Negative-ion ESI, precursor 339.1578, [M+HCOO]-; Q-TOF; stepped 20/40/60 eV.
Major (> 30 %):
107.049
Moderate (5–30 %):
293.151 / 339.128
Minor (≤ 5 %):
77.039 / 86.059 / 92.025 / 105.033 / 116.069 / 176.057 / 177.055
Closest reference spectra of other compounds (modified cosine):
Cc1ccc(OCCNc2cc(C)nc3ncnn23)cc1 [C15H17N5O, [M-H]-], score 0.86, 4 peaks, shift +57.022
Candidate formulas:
C15H22F4O (-3.7 ppm), C15H22N2O4 (+5.6 ppm), C12H24ClFN4O (-9.1 ppm); 21 CHNOPSFCl formulas within 10 ppm
Neutral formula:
C15H22N2O4
Which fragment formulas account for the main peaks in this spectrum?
293.151 C15H21N2O4-, 107.049 C7H7O-
Structural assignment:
Cc1ccc(OCCNC(=O)N2CCOC(CO)C2)cc1
